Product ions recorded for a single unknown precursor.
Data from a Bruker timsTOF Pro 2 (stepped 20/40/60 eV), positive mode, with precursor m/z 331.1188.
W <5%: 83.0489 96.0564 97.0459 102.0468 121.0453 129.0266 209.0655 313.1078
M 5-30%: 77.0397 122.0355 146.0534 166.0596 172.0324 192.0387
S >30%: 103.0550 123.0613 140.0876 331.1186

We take [M+H]+, so the intact neutral weighs 331.1188 - 1.0073 = 330.1115 Da.
65 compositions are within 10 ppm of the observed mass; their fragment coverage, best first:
C11H15F5N4O2 0.0 ppm, 100%
C9H12F2N10O2 +0.7 ppm, 100%
C14H17F3N4S -3.3 ppm, 100%
C14H14F4N4O +3.5 ppm, 100%
Coverage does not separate C14H14F4N4O from C11H15F5N4O2; the formula is C14H14F4N4O (+3.5 ppm, RDBE 8).
Annotated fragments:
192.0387 C6H5F3N3O+, loss of C8H10FN
172.0324 C6H4F2N3O+, loss of C8H11F2N
166.0596 C5H7F3N3+, loss of C9H8FNO
122.0355 C5H4N3O+, loss of C9H11F4N
Observed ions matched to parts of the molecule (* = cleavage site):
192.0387 *C(=O)Nc1ccn(CC(F)(F)F)n1
166.0596 *Nc1ccn(CC(F)(F)F)n1
122.0355 *Cn1ccc(NC(*)=O)n1
The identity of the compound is O=C(NCCc1cccc(F)c1)Nc1ccn(CC(F)(F)F)n1, formula C14H14F4N4O.
